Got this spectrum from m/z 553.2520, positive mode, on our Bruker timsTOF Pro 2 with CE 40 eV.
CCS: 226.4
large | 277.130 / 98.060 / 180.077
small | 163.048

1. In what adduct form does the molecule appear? [2M+H]+
2. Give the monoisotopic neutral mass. 276.1222
3. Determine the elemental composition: C13H16N4O3
4. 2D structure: CN1CC(NC(=O)c2cc(=O)[nH]c(C3CC3)n2)CC1=O
5. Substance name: 2-cyclopropyl-N-[(3S)-1-methyl-5-oxopyrrolidin-3-yl]-6-oxo-1,6-dihydropyrimidine-4-carboxamide
